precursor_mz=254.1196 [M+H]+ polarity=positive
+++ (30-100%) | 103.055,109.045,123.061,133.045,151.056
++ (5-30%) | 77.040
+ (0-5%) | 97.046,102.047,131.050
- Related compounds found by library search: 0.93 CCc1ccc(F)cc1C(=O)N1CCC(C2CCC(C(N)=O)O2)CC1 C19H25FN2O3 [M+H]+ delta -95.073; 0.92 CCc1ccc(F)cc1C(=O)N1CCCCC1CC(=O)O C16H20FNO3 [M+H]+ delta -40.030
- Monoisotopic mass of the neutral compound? 253.1114
- Which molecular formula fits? C13H16FNO3
- Report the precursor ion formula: C13H17FNO3+
- Note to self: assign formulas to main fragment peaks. 151.056 C9H8FO+; 133.045 C9H6F+; 123.061 C8H8F+; 109.045 C7H6F+; 103.055 C8H7+; 102.047 C8H6+; 97.046 C6H6F+
- Can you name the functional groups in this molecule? carboxylic acid; amide; benzene ring; aryl fluoride
- Give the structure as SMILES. CCc1ccc(F)cc1C(=O)NC(C)CC(=O)O
- Instrument: Bruker timsTOF Pro 2
- Collision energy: 40 eV
- Collision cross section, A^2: 155.9
